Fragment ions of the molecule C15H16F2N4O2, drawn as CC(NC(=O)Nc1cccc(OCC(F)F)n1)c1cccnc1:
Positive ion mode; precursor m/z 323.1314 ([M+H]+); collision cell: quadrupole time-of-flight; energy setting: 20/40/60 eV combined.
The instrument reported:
Intense (above 30% of base peak) at m/z 106.066, 149.072.
Moderate (5-30%) at m/z 78.034, 79.042, 93.045, 110.048, 134.048, 175.069, 201.047, 218.074, 323.132.
Faint (below 5%) at m/z 77.039, 79.054, 82.053, 118.066, 119.025, 120.082, 123.092, 158.042.
